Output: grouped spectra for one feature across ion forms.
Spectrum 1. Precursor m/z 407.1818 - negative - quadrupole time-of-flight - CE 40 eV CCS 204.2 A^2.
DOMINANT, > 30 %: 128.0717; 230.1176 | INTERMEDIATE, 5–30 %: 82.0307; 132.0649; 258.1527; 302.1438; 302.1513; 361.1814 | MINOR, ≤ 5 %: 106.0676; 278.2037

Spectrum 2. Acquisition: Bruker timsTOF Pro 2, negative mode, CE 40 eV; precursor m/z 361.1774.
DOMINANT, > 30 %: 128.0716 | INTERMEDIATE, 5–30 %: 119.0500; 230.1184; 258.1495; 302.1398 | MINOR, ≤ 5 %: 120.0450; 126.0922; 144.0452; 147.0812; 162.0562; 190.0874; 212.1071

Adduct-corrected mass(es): 362.1836 from 407.1818 as [M+HCOO]-; 362.1847 from 361.1774 as [M-H]-.
Q: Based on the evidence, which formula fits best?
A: C19H26N2O5
Q: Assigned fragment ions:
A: from the [M+HCOO]- precursor, 361.1814 C19H25N2O5-, 302.1438 C17H20NO4-, 258.1527 C16H20NO2-, 128.0717 C6H10NO2-, 82.0307 C4H4NO-
Q: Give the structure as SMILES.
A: CCOc1ccccc1C(CC(=O)N1CCC(C)(C(=O)O)C1)NC(C)=O
